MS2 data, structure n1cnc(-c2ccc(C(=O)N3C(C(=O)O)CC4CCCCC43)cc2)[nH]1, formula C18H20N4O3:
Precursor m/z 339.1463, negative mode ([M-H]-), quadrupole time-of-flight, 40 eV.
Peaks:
+++ [over 30%]:
144.0570 [C8H6N3-]
++ [5 to 30%]:
172.0525 [C9H6N3O-] / 267.1625 [C16H19N4-] / 293.1405 [C17H17N4O-] / 295.1576 [C17H19N4O-]
+ [up to 5%]:
213.0782 [C11H9N4O-] / 265.1457 [C16H17N4-]
